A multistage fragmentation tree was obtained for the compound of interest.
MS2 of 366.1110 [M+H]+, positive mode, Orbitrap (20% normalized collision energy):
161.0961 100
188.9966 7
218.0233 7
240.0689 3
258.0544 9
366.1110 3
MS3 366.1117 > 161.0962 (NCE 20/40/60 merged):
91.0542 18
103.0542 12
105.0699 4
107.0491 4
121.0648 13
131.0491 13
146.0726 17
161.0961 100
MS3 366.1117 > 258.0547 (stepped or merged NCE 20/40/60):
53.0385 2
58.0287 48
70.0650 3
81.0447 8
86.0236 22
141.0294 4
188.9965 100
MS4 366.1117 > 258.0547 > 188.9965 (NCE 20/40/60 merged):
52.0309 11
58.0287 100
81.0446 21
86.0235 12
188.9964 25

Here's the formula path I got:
C16H20N3O5S+ -(C5H7N3O4S)-> C11H13O+
C16H20N3O5S+ -(C7H8O)-> C9H12N3O4S+ -(C4H7N)-> C5H5N2O4S+
Formula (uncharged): C16H19N3O5S
Output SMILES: COc1cccc(C2CCCN2S(=O)(=O)c2cnn(CC(=O)O)c2)c1
